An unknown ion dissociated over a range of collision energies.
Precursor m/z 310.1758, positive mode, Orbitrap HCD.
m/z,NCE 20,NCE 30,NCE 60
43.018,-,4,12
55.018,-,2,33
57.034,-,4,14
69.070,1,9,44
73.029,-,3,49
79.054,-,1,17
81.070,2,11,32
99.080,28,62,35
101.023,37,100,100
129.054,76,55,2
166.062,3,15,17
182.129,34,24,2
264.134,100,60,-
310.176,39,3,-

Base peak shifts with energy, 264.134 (C13H18N3O3+) first, then 101.023 (C4H5O3+) at the top of the ramp.
- Ion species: [M+H]+
- Peak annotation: 264.134 C13H18N3O3+; 182.129 C9H16N3O+; 166.062 C7H8N3O2+; 129.054 C6H9O3+; 101.023 C4H5O3+; 99.080 C6H11O+; 81.070 C6H9+; 79.054 C6H7+
- What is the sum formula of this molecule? C15H23N3O4
- SMILES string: CCOC(=O)CCC(=O)Nc1cnn(CC2CCOCC2)c1
